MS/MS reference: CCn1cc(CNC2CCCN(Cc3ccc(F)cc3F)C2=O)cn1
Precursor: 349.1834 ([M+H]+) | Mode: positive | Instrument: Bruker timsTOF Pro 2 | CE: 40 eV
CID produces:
81.045:34[C4H5N2+] 109.076:100[C6H9N2+] 127.036:5[C7H5F2+]
Ion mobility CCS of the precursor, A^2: 186.9
